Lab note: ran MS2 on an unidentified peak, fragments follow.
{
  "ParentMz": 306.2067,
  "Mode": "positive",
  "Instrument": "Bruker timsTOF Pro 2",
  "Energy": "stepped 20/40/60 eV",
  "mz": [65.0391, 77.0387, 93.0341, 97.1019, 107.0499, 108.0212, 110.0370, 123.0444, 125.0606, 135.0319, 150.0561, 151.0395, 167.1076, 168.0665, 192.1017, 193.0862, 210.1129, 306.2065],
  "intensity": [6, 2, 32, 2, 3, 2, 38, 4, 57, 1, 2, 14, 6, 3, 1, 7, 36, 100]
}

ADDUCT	[M+H]+
FORMULA	C18H27NO3
SMILES	C(=O)(NC1CCCCCC1)c1ccc(OCCC)c(OC)c1
